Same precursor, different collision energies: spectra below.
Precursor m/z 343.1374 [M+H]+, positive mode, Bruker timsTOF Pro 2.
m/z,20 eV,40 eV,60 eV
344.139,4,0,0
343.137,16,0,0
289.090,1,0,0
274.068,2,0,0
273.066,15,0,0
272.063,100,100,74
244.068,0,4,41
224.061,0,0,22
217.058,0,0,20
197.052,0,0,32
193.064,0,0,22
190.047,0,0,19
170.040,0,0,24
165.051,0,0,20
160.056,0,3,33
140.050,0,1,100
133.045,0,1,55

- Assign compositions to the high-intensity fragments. 272.063 C14H8F2N3O+; 244.068 C13H8F2N3+; 224.061 C13H7FN3+
- What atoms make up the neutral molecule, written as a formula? C18H16F2N4O
- Write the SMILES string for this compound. O=C(NCC1CC1)c1cnn2c(C(F)F)cc(-c3ccccc3)nc12
- Putative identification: N-(cyclopropylmethyl)-7-(difluoromethyl)-5-phenylpyrazolo[1,5-a]pyrimidine-3-carboxamide
